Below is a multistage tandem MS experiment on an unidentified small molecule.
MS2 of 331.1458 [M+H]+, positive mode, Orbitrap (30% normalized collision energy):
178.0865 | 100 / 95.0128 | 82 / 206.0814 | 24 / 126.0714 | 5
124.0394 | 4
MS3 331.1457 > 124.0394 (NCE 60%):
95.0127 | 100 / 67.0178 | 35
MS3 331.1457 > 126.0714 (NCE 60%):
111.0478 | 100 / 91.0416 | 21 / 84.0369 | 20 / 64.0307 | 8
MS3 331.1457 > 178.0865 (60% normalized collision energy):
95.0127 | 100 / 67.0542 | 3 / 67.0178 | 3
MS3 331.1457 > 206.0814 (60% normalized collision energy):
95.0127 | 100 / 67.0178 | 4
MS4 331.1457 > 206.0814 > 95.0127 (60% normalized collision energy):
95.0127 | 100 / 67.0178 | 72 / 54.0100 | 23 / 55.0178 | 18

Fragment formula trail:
C18H20FN2O3+ -(C12H14FNO)-> C6H6NO2+
C18H20FN2O3+ -(C11H11NO3)-> C7H9FN+
C18H20FN2O3+ -(C8H8FNO)-> C10H12NO2+
C18H20FN2O3+ -(C7H8FN)-> C11H12NO3+ -(C6H9NO)-> C5H3O2+
Q: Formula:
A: C18H19FN2O3
Q: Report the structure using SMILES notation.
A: CN(C(=O)C1CCN(C(=O)c2ccoc2)CC1)c1ccccc1F
